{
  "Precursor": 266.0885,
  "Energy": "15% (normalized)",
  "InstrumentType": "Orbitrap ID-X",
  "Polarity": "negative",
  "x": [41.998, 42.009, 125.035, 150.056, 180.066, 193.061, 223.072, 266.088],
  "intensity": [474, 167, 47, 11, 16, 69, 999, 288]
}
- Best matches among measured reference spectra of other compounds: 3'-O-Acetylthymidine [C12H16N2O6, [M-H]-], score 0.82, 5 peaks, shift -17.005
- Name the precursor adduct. [M-H]-
- Exact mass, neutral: 267.0968
- Chemical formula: C10H13N5O4
- Is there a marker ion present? 41.998 = cyanate
- What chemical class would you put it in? Pyrimidine 2,3-dideoxyribonucleosides
- Molecular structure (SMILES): Cc1cn(C2CC(N=[N+]=[N-])C(CO)O2)c(=O)[nH]c1=O
- What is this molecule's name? zidovudine [azt]
